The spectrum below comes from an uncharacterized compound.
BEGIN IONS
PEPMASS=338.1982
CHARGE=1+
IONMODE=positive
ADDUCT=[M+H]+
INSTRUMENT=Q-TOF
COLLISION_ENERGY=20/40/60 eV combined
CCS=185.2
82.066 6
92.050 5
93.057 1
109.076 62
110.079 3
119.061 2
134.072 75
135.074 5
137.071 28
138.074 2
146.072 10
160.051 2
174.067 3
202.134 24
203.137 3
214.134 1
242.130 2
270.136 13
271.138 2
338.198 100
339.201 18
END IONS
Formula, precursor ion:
C19H24N5O+
Top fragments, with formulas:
270.136 C14H16N5O+, 202.134 C12H16N3+, 137.071 C7H9N2O+, 134.072 C7H8N3+, 109.076 C6H9N2+
Ion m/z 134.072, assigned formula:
C7H8N3+
MolecularFormula:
C19H23N5O
Functional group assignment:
amide; benzene ring; imidazole; pyrazole
Structure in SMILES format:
Cc1cc(C)n(CC(=O)Nc2nc3ccccc3n2C2CCCC2)n1
